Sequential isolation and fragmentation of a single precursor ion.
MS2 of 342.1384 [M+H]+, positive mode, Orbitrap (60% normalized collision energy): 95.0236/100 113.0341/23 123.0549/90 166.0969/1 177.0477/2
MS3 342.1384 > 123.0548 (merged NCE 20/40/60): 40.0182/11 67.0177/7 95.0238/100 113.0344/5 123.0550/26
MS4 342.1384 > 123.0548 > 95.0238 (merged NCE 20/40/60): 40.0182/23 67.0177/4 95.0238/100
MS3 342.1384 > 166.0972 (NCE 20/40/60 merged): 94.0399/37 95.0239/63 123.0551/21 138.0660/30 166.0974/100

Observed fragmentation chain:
C17H20N5OS+ -(C11H13N3S)-> C6H7N2O+ -(C2H4)-> C4H3N2O+
C17H20N5OS+ -(C9H8N2S)-> C8H12N3O+
- Which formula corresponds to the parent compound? C17H19N5OS
- Which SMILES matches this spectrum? CCn1nccc1C(=O)N1CCN(c2nc3ccccc3s2)CC1
